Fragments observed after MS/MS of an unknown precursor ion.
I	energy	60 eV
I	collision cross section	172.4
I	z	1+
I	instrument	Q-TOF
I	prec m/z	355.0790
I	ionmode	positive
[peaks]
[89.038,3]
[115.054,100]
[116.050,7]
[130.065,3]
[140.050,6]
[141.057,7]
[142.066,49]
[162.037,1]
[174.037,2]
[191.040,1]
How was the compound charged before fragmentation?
[M+H]+
Monoisotopic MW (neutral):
354.0708
Parent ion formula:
C15H19N2O4S2+
For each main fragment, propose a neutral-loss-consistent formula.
142.066 C10H8N+, 140.050 C10H6N+, 130.065 C9H8N+
Formula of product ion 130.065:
C9H8N+
Lost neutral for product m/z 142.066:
C5H11NO4S2
MolecularFormula:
C15H18N2O4S2
Rings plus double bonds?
8
Functional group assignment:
sulfonamide, benzene ring, pyridine
Give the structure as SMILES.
C1(CNS(=O)(=O)c2cccc3cc(C)cnc23)CCS(=O)(=O)C1
